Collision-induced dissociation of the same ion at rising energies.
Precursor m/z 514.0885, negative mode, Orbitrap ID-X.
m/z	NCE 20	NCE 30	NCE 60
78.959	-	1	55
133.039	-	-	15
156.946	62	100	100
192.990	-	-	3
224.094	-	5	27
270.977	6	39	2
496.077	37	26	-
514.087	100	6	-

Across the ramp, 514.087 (C18H22N5O9P2-) is the base peak at the low end and 156.946 (CH3O5P2-) at the high end.
1. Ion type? [M-H]-
2. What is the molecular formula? C18H23N5O9P2
3. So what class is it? Purine ribonucleotides
4. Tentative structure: C(OP(=O)(O)CP(=O)(O)O)C1OC(n2cnc3c(NCc4ccccc4)ncnc32)C(O)C1O
